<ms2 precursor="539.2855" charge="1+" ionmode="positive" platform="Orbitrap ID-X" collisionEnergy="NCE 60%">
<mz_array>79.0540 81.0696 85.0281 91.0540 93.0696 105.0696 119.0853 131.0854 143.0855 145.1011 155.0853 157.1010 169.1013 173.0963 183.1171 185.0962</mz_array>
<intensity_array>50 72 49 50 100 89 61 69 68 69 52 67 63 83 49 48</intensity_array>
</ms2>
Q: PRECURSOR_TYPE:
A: [M+H]+
Q: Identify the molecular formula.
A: C28H42O10
Q: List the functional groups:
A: ester, ketone, alcohol, glycoside
Q: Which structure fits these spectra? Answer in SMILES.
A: CC(=O)OC12CC(C)C(O)C1C=C(COC1OC(CO)C(O)C(O)C1O)CCC1C(C=C(C)C2=O)C1(C)C
